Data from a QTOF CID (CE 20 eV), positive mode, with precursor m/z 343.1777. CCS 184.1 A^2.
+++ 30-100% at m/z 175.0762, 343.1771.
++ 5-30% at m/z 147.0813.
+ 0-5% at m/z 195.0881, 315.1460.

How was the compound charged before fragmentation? [M+H]+. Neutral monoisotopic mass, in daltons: 342.1692. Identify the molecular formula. C18H22N4O3. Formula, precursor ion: C18H23N4O3+. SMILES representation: Cn1cnnc1C1CN(C(=O)c2cc(C3CC3)oc2C2CC2)CCO1.
